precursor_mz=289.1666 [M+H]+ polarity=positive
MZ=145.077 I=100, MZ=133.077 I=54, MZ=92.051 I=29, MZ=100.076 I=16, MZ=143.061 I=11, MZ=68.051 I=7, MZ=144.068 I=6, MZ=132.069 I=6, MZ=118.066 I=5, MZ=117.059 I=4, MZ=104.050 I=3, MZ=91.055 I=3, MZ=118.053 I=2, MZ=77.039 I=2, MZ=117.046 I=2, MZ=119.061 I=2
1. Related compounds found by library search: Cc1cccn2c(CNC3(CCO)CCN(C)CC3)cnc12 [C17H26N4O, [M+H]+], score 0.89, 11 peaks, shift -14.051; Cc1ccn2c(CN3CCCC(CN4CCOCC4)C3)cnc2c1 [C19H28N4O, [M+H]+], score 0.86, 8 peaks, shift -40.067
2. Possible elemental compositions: C8H20N10S (0.0 ppm), C15H20N4O2 (+2.4 ppm), C13H25N2O3P (-3.3 ppm), C8H17FN10O (+7.8 ppm), C12H24N4O2S (-9.3 ppm); 15 CHNOPSFCl formulas within 10 ppm
3. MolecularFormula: C15H20N4O2
4. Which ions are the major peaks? 145.077 C9H9N2+, 144.068 C9H8N2+, 143.061 C9H7N2+, 133.077 C8H9N2+, 132.069 C8H8N2+, 100.076 C5H10NO+, 92.051 C6H6N+, 68.051 C4H6N+
5. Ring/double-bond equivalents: 8
6. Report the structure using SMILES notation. COC1CC(C(N)=O)N(Cc2cnc3c(C)cccn23)C1
7. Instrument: Bruker timsTOF Pro 2
8. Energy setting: 60 eV
9. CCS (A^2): 160.4
